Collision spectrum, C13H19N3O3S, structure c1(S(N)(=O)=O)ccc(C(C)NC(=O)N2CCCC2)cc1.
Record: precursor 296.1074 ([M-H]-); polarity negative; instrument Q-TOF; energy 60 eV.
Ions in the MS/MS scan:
strong (>30%): 118.067 [C8H8N-]
medium (5-30%): 78.974 [HNO2S-] 79.981 [H2NO2S-] 182.028 [C8H8NO2S-]
weak (<5%): 119.050 119.062
